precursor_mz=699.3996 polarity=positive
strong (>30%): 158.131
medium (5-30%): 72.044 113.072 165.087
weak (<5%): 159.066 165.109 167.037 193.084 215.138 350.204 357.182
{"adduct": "[2M+H]+", "formula": "C16H26F3N3O2", "smiles": "CN(C)C(=O)N1CCN(C(=O)CC2CCC(C(F)(F)F)CC2)CC1", "name": "N,N-dimethyl-4-{2-[4-(trifluoromethyl)cyclohexyl]acetyl}piperazine-1-carboxamide", "instrument": "Bruker timsTOF Pro 2", "collision_energy": "60 eV", "ccs": "261.8"}
